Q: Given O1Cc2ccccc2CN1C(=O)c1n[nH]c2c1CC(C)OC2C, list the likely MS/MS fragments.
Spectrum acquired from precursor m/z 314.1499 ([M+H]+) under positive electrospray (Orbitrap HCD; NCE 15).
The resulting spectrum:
Product m/z,RelativeIntensity
118.065,14
179.082,15
197.092,100
314.150,48
